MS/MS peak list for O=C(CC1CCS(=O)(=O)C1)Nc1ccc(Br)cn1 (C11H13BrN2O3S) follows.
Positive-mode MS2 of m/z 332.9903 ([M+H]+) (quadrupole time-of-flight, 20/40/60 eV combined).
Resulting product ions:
67.0555	3
94.0530	15
97.0118	3
133.0324	59
155.9445	29
161.0275	73
172.9714	100
173.9555	4
200.9486	3
210.9874	6
238.9814	14
314.9814	4
332.9910	87
Ion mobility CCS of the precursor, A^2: 164.0
